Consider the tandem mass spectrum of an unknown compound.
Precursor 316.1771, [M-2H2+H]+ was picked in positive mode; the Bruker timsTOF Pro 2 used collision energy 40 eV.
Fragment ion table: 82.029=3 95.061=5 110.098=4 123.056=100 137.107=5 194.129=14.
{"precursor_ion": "C16H22N5O2+", "formula": "C16H25N5O2", "rdbe": "7", "groups": "secondary amine; pyrazole", "smiles": "Cc1noc(C2CCC(CNCc3c[nH]nc3C(C)(C)C)O2)n1"}
